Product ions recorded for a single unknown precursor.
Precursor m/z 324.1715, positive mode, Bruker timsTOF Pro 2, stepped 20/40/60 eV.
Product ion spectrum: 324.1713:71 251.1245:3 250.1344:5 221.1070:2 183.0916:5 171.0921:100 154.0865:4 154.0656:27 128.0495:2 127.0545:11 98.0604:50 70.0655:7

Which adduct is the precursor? [M+H]+. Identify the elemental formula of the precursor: C19H22N3O2+. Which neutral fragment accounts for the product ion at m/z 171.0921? C8H11NO2. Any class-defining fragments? 70.0655 = pyrrolinium (proline/pyrrolidine immonium). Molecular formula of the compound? C19H21N3O2. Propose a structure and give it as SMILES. CCC(=O)N1CCC(C(=O)Nc2ncccc2-c2ccccc2)C1.
